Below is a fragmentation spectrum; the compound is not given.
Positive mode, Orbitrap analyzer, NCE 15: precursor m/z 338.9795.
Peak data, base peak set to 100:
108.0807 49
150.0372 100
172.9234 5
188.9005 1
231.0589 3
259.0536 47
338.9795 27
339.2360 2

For [M+H]+ the neutral molecule weighs 338.9795 - 1.0073 = 337.9722.
Elemental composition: C13H11BrN2O2S, -0.7 ppm, RDBE 9.
MS2 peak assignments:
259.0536 C13H11N2O2S+, loss of hydrogen bromide (BrH)
172.9234 C5H2BrO2+, loss of C8H10N2S
150.0372 C8H8NS+, loss of C5H4BrNO2
108.0807 C7H10N+, loss of C6H2BrNO2S
Fragment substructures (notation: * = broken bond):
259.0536 *c1ccc(C(=O)NC(=S)N(C)c2ccccc2)o1
172.9234 *C(=O)c1ccc(Br)o1
150.0372 *C(=S)N(C)c1ccccc1
108.0807 *N(C)c1ccccc1
Final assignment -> N'-(5-bromo-2-furoyl)-N-methyl-N-phenylthiourea, C13H11BrN2O2S, CN(C(=S)NC(=O)c1ccc(Br)o1)c1ccccc1
